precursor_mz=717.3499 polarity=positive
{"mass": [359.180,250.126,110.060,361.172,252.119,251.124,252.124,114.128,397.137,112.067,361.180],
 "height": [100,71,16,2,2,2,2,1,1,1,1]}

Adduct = [2M+H]+
Formula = C20H26N2O2S
Groups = amide, thioether, benzene ring, long alkyl chain
Smiles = Cc1noc(C)c1CSc1ccccc1C(=O)N1CCCCCCC1
Instrument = Bruker timsTOF Pro 2
Collision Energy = 20/40/60 eV combined
Ccs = 254.7
